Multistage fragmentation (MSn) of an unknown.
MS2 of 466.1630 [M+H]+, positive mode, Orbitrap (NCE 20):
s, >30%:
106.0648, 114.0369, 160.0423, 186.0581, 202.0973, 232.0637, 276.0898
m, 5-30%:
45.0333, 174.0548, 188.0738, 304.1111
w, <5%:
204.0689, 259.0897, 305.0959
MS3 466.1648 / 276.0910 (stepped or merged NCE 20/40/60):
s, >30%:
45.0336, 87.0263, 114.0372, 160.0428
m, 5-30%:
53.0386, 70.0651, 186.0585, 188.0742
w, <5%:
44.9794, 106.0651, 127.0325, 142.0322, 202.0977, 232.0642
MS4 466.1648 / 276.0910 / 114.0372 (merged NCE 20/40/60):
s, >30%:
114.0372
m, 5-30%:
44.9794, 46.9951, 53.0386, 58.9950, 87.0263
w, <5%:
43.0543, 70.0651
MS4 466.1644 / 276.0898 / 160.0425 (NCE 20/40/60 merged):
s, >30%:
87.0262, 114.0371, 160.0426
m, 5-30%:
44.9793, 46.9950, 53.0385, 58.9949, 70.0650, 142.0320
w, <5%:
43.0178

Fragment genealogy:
C21H28N3O7S+, minus C10H10N2O2 gives C11H18NO5S+, minus C6H10O5 gives C5H8NS+
C21H28N3O7S+, minus C10H10N2O2 gives C11H18NO5S+, minus C5H8O3 gives C6H10NO2S+
Which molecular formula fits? C21H27N3O7S
Which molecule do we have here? bacampicillin
Structure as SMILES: CCOC(=O)OC(C)OC(=O)C1N2C(=O)C(NC(=O)C(N)c3ccccc3)C2SC1(C)C
